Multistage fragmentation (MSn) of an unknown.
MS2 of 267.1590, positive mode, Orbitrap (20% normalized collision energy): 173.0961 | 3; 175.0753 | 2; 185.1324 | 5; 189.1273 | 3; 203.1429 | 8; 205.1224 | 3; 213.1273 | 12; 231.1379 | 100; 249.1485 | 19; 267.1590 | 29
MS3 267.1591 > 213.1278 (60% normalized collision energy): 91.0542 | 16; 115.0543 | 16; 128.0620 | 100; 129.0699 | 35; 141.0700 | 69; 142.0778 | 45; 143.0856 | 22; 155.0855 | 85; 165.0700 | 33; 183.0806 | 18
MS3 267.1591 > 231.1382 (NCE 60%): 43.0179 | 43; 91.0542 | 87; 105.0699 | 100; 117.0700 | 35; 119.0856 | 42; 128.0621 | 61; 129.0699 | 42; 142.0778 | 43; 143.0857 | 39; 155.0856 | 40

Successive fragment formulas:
C15H23O4+ -(H6O3)-> C15H17O+
C15H23O4+ -(H4O2)-> C15H19O2+
What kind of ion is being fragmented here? [M+H]+
Composition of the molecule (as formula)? C15H22O4
Structural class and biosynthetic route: Terpenoids; Sesquiterpenoids; Guaiane sesquiterpenoids
In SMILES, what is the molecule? CC1=C2CC3C(CCC3(C)O)C(C)(O)CC2OC1=O
State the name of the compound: Zedoalactone c
